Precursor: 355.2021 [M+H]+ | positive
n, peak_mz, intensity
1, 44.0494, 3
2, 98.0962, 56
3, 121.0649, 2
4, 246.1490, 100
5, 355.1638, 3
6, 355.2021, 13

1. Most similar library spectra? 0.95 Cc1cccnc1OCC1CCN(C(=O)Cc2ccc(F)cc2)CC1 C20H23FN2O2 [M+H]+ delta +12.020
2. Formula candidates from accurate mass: C21H26N2O3 (+1.4 ppm), C18H27FN2O4 (-1.9 ppm), C11H24F2N8O3 (+2.5 ppm), C17H30F3O2P (+3.6 ppm); 19 CHNOPSFCl formulas within 5 ppm
3. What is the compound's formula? C21H26N2O3
4. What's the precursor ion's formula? C21H27N2O3+
5. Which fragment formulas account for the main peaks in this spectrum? 246.1490 C15H20NO2+; 98.0962 C6H12N+; 44.0494 C2H6N+
6. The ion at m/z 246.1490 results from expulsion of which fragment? C6H7NO
7. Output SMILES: COc1ccccc1CC(=O)N1CCCC(COc2cccc(C)n2)C1
8. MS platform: Orbitrap ID-X
9. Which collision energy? NCE 20
